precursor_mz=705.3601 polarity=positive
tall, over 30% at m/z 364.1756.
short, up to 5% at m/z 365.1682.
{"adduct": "[2M+Na]+", "formula": "C18H23N5O2", "fragments": "364.1756 C18H23N5NaO2+", "instrument": "Bruker timsTOF Pro 2", "collision_energy": "20/40/60 eV combined", "ccs": "270.1"}
